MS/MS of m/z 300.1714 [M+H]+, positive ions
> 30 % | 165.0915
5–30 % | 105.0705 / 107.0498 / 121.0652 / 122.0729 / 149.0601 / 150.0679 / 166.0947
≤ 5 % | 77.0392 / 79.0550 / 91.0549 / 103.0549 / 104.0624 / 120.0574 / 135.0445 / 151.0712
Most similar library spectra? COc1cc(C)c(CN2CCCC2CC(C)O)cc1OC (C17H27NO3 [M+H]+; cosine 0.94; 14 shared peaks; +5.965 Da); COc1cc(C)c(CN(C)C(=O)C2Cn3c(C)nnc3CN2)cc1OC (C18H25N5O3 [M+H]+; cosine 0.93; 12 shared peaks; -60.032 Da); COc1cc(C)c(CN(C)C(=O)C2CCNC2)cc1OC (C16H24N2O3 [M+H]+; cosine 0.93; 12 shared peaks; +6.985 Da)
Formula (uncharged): C17H21N3O2
Write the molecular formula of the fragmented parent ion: C17H22N3O2+
functional_groups: methoxy, benzene ring, pyrimidine
Putative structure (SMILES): COc1ccc(CNc2ncnc3c2CCC3)c(C)c1OC
Putative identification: N-[(3,4-dimethoxy-2-methylphenyl)methyl]-5H,6H,7H-cyclopenta[d]pyrimidin-4-amine
Instrument: Bruker timsTOF Pro 2
Collision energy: 40 eV
CCS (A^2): 179.6
